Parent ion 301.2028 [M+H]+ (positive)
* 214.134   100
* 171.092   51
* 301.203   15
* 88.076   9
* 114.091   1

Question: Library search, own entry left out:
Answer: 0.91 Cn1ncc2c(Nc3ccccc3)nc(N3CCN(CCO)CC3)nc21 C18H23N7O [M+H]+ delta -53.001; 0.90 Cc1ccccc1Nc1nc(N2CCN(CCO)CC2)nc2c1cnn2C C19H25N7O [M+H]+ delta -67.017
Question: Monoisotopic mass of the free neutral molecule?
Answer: 300.1950
Question: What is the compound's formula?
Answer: C17H24N4O
Question: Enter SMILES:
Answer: CC(CC(=O)N(C)C)NCc1cccc(-c2cnn(C)c2)c1
Question: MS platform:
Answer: Bruker timsTOF Pro 2
Question: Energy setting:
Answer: 20 eV
Question: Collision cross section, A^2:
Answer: 179.6
